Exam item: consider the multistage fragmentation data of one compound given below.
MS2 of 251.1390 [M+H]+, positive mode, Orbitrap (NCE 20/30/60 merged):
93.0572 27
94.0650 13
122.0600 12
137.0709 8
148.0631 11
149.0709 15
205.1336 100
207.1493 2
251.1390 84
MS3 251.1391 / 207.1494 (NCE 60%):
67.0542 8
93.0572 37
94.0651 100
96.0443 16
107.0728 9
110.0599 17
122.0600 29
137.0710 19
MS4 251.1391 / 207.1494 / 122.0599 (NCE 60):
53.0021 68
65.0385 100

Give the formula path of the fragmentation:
C13H19N2O3+, minus CO2 gives C12H19N2O+, minus C5H11N gives C7H8NO+
formula	C13H18N2O3
smiles	Cc1cncc(C(=O)NC(CC(C)C)C(=O)O)c1
